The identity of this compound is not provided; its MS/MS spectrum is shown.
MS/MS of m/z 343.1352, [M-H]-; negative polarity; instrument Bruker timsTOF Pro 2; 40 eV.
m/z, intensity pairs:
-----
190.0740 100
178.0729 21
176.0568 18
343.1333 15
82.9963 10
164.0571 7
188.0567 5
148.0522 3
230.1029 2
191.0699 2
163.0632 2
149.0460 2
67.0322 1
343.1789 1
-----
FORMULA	C16H20N6OS
SMILES	Cn1ncc2c(=O)[nH]c(N3CCCN(Cc4cccs4)CC3)nc21
